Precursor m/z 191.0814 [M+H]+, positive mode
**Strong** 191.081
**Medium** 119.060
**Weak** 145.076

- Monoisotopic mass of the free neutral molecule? 190.0742
- Candidate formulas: C10H10N2O2 (-0.5 ppm), C5H11ClN6 (+4.0 ppm)
- So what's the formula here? C10H10N2O2
- Which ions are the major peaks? 119.060 C7H7N2+
- Molecular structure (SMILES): CC(C(=O)O)n1cnc2ccccc21
- Instrument: Orbitrap ID-X
- CE: NCE 20
